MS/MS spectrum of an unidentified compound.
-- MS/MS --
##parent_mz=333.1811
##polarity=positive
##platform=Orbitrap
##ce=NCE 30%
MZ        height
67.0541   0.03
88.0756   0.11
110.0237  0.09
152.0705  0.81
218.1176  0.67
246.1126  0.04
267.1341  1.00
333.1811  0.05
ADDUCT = [M+H]+
FORMULA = C18H24N2O4
SMILES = CCCC(C(=O)N1CCOCC1)N1C(=O)C2C3C=CC(C3)C2C1=O
